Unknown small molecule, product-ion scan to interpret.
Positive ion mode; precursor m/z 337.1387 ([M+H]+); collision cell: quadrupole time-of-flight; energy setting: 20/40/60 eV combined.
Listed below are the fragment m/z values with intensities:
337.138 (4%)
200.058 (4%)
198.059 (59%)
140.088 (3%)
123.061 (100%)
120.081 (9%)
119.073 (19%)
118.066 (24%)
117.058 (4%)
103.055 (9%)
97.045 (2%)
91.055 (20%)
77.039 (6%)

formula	C17H21FN2O2S
smiles	C(C)(NCc1ccc(F)cc1C)c1cccc(NS(C)(=O)=O)c1
